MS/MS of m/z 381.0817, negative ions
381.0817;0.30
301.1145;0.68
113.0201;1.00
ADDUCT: [M+Cl]-
NEUTRAL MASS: 346.1129
CANDIDATE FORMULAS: C16H18F4N2S (-1.1 ppm), C21H15FN2O2 (+1.6 ppm), C18H16F2N2O3 (-1.7 ppm), C13H19F5N2OS (-4.4 ppm); 47 CHNOPSFCl formulas within 5 ppm
FORMULA: C18H16F2N2O3
FRAGMENTS: 301.1145 C17H15F2N2O-; 113.0201 C6H3F2-
SMILES: Cc1ccc(N2CC(CNC(=O)c3c(F)cccc3F)OC2=O)cc1
INSTRUMENT: Orbitrap ID-X
COLLISION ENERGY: NCE 15/20/60 merged
